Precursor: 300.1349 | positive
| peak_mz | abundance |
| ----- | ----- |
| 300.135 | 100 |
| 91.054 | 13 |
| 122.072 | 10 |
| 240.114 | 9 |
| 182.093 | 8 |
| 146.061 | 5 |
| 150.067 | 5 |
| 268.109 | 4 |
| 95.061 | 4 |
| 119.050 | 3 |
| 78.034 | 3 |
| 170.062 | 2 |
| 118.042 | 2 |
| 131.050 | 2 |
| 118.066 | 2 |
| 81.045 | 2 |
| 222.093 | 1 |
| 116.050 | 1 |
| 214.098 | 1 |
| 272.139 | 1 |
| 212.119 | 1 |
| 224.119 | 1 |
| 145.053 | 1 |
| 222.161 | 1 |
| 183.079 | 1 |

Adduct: [M+H]+
Formula: C16H17N3O3
Smiles: COC(=O)C1CCc2nnc(C3Cc4ccccc4O3)n2C1
Instrument: Bruker timsTOF Pro 2
Collision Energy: 20/40/60 eV combined
Ccs: 168.5
